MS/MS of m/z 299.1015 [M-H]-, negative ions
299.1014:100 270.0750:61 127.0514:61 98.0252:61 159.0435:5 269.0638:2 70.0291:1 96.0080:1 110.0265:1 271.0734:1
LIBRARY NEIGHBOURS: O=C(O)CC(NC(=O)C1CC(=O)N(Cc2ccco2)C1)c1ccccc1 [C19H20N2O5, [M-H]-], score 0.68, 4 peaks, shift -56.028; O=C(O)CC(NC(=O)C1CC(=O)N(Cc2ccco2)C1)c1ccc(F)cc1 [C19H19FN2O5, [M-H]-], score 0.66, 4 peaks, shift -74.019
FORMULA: C14H15F3N2O2
FRAGMENTS: 270.0750 C13H11F3NO2-, 127.0514 C5H7N2O2-, 98.0252 C4H4NO2-
SMILES: Cc1cc(C(F)(F)F)ccc1CNC(=O)C1CNC(=O)C1
INSTRUMENT: Bruker timsTOF Pro 2
COLLISION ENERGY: 20/40/60 eV combined
CCS: 169.3
